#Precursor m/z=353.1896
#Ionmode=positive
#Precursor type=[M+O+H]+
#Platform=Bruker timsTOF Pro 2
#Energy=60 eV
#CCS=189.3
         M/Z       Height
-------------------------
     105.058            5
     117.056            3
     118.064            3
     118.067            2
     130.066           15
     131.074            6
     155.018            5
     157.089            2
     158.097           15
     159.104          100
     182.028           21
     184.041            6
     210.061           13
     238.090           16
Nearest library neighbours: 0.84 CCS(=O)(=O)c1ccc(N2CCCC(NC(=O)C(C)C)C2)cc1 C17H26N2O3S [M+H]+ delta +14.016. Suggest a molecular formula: C18H28N2O2S. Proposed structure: CS(=O)(=O)c1ccc(N2CCCC(N3CCCCCC3)C2)cc1.
